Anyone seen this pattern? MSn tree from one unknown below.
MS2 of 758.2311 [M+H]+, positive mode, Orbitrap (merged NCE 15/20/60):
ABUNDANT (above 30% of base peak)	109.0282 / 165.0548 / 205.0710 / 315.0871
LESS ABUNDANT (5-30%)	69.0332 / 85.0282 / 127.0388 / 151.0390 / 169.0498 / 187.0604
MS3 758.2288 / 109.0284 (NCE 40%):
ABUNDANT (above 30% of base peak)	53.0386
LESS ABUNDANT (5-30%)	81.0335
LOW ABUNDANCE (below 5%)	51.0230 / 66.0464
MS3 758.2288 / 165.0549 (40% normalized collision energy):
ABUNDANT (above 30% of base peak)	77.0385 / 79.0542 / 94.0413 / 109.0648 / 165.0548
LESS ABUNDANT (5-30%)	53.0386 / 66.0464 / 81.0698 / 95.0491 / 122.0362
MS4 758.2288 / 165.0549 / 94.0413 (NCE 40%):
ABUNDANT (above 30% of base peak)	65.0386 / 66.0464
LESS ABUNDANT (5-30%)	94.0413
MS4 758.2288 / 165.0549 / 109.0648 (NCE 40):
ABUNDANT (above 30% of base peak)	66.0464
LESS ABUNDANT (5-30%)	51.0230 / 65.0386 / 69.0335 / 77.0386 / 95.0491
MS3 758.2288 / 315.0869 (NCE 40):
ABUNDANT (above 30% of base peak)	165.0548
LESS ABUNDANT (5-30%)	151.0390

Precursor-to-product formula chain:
C36H40NO17+, minus C30H35NO15 gives C6H5O2+
C36H40NO17+, minus C27H31NO14 gives C9H9O3+, minus C3H3O2 gives C6H6O+
C36H40NO17+, minus C27H31NO14 gives C9H9O3+, minus C2O2 gives C7H9O+
C36H40NO17+, minus C19H25NO11 gives C17H15O6+
1. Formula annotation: C36H39NO17
2. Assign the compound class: Tannins / Hydrolyzable tannins
3. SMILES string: O(C(C)=O)C1C(Oc2cc(OC(=O)c3c(C)cc(OC)cc3O)cc(C)c2C(=O)Oc2cc(C)c(C(=O)NC(C)C(=O)O)c(O)c2)OC(CO)C(O)C1O
4. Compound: Amidepsine I
